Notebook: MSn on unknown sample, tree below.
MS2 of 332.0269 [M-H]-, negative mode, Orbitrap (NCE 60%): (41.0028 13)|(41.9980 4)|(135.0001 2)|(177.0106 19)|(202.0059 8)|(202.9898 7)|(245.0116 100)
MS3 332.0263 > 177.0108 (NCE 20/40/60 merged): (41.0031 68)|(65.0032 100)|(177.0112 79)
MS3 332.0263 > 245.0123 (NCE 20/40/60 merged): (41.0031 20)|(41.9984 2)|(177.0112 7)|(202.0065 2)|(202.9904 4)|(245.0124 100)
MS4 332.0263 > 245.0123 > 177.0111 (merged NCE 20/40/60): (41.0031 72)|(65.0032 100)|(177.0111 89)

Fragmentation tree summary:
C15H11ClN3O2S- -(C5H5N3OS)-> C10H6ClO-
- Empirical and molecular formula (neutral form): C15H12ClN3O2S
- State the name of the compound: 5-(2-chlorophenyl)-N-(5-ethyl-1,3,4-thiadiazol-2-yl)furan-2-carboxamide
- Elucidated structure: CCc1nnc(NC(=O)c2ccc(-c3ccccc3Cl)o2)s1
